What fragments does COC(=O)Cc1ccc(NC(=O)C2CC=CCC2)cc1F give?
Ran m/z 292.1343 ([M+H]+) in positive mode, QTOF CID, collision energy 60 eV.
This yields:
[77.039,15]  [79.055,32]  [81.071,36]  [95.030,8]  [96.038,7]
[97.046,7]  [107.030,40]  [109.045,12]  [124.057,100]  [137.064,8]
[138.072,12]  [150.036,27]
